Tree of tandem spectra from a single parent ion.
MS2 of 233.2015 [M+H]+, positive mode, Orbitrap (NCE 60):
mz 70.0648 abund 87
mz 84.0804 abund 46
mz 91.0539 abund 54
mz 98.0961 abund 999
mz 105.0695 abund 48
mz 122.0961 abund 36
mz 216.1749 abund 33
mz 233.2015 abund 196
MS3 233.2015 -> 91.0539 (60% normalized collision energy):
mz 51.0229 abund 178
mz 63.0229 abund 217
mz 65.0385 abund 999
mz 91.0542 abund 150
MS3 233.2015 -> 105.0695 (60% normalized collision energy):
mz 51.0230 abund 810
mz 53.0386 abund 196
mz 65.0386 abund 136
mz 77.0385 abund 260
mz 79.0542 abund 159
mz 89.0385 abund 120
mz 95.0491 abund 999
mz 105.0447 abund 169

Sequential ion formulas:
C15H25N2+ -(C8H18N2)-> C7H7+
C15H25N2+ -(C7H16N2)-> C8H9+
Question: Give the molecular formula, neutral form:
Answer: C15H24N2
Question: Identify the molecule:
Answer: Aloperine
Question: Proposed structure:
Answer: C1C2C=C3CCCNC3C1CN1CCCCC21
Question: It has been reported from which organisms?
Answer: Sophora jaubertii, Sophora alopecuroides and 2 more
